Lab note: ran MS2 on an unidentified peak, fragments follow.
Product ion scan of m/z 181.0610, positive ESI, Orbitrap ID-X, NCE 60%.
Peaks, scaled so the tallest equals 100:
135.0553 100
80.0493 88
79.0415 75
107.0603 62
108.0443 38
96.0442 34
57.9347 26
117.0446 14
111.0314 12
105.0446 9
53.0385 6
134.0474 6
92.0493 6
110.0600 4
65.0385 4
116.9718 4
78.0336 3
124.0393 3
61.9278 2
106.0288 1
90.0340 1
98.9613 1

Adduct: [M+H]+
Formula: C8H8N2O3
Smiles: O=C(O)CNC(=O)c1cccnc1
Name: Nicotinuric acid
